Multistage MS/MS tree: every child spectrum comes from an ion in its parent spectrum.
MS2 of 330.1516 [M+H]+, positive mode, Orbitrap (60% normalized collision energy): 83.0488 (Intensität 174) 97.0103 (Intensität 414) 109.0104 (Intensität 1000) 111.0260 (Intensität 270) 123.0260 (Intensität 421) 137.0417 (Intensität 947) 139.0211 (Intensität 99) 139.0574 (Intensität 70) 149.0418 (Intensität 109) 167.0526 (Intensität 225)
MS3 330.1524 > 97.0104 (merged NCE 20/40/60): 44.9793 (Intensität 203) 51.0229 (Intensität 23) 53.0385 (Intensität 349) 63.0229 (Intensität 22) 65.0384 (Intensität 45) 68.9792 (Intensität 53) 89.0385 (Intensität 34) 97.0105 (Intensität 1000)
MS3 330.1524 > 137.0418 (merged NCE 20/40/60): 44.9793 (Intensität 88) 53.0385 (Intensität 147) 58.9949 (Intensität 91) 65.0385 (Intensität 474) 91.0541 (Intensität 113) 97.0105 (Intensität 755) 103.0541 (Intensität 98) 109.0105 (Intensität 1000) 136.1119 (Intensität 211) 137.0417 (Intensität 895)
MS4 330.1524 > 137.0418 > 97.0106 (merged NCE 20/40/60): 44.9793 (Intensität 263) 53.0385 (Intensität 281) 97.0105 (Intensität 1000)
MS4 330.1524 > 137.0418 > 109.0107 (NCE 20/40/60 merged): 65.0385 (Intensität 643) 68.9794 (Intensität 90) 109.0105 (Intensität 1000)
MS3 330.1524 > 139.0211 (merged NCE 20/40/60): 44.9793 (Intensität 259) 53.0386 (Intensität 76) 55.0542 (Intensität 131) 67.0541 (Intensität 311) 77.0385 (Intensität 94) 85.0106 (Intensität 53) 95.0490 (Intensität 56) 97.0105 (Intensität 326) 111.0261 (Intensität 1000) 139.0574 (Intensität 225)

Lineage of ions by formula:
C19H24NO2S+ -(C14H19NO2)-> C5H5S+
C19H24NO2S+ -(C11H15NO2)-> C8H9S+ -(C3H4)-> C5H5S+
C19H24NO2S+ -(C11H15NO2)-> C8H9S+ -(C2H4)-> C6H5S+
C19H24NO2S+ -(C12H17NO)-> C7H7OS+
formula	C19H23NO2S
smiles	Cc1cc(C)c(NC(=O)C2(c3cccs3)CCOCC2)c(C)c1
